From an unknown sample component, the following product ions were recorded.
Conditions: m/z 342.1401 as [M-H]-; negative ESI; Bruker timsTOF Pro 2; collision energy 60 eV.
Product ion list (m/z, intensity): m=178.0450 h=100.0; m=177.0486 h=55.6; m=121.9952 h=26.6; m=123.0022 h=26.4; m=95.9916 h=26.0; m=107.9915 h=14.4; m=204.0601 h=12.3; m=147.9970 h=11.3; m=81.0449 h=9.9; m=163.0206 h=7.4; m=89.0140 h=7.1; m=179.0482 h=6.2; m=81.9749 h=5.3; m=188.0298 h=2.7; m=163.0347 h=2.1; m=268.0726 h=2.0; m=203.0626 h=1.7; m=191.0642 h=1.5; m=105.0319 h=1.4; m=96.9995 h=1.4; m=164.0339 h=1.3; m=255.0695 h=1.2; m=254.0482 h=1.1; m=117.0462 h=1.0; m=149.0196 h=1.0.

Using [M-H]-, the arithmetic 342.1401 + 1.0073 gives 343.1474 Da for M.
Accurate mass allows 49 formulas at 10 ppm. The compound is C17H21N5OS (+2.0 ppm, 10 rings plus double bonds).
Annotated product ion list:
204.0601 C10H10N3S-, loss of C7H10N2O
178.0450 C8H8N3S-, loss of C9H12N2O
177.0486 C9H9N2S-, loss of C8H11N3O
147.9970 C6H2N3S-, loss of C11H18N2O
81.0449 C4H5N2-, loss of C13H15N3OS
Interpreted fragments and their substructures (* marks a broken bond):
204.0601 *CC(*)Nc1nc(CC)nc2sccc12
178.0450 *Nc1nc(CC)nc2sccc12
147.9970 *Nc1nc(*)nc2sccc12
81.0449 *c1cnn(C)c1
Formula C17H21N5OS - structure CCc1nc(NC2CCCOC2c2cnn(C)c2)c2ccsc2n1.
